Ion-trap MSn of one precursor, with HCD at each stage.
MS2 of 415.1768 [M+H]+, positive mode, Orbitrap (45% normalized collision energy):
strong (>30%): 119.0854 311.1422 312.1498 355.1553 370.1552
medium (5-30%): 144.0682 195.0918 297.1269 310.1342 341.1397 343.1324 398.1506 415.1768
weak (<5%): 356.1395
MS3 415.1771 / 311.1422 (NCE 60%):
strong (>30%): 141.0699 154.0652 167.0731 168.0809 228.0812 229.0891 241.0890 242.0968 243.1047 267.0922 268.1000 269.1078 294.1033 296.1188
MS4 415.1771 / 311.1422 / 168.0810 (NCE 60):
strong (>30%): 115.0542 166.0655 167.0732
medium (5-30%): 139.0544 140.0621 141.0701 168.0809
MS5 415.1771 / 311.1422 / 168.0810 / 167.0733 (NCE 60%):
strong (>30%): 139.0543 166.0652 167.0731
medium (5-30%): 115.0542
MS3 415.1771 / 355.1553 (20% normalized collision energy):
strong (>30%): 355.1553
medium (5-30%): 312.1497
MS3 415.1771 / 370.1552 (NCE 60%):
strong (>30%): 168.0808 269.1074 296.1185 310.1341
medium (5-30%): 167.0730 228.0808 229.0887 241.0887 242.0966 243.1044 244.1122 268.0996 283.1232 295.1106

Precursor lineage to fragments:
C24H23N4O3+, minus C2H4O2 gives C22H19N4O+
C24H23N4O3+, minus CH3NO gives C23H20N3O2+
Question: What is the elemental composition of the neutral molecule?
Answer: C24H22N4O3
Question: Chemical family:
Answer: Imidazoles
Question: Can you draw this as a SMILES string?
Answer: Cc1cc(C(N)=O)ccc1-n1c(CCC(=O)O)ccc1-c1ccc(-n2ccnc2)cc1
